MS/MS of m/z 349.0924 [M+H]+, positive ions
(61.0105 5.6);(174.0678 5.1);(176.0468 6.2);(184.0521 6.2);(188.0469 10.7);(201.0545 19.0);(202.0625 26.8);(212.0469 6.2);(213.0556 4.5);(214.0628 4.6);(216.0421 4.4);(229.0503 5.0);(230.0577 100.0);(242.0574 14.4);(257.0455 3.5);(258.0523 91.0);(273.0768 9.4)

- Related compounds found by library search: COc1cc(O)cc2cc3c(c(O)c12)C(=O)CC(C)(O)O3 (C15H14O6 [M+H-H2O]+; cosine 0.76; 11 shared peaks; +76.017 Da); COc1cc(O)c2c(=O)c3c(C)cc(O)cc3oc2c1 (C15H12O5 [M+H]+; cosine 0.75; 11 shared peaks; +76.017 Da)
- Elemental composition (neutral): C17H16O8
- Fragment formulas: 273.0768 C15H13O5+; 258.0523 C14H10O5+; 242.0574 C14H10O4+; 230.0577 C13H10O4+; 212.0469 C13H8O3+
- Neutral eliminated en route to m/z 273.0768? C2H4O3
- Structural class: Benzene and substituted derivatives / Diphenylethers
- Output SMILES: COC(=O)c1c(O)cc(C)cc1Oc1c(OC)cc(O)cc1C(=O)O
- Instrument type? Orbitrap ID-X
- Collision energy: NCE 60%
